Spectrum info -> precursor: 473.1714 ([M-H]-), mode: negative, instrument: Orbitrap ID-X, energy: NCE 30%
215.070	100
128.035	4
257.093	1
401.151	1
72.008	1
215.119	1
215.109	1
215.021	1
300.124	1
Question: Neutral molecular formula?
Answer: C27H26N2O6
Question: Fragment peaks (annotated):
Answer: 215.070 C13H11O3-
Question: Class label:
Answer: Organic acids and derivatives / Carboxylic acids and derivatives
Question: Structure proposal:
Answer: CC(Oc1ccc2c3c(c(=O)oc2c1)CCCC3)C(=O)NC(Cc1c[nH]c2ccccc12)C(=O)O
